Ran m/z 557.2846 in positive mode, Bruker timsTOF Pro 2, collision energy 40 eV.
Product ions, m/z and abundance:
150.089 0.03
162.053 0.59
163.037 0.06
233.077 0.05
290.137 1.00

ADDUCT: [2M+Na]+
NEUTRAL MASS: 267.1471
PRECURSOR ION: C28H42N2NaO8+
FORMULA: C14H21NO4
SMILES: CCc1ccc(C(=O)NC(C)(C)C(C)(C)C(=O)O)o1
NAME: 3-[(5-ethylfuran-2-yl)formamido]-2,2,3-trimethylbutanoic acid
